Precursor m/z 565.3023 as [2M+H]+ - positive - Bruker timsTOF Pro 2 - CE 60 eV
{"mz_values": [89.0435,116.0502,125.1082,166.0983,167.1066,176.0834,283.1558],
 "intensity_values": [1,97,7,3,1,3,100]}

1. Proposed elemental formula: C16H18N4O
2. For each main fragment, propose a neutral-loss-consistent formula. 283.1558 C16H19N4O+, 125.1082 C7H13N2+, 116.0502 C8H6N+
3. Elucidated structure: N#Cc1cccc(CNc2nnc(C3CCCCC3)o2)c1
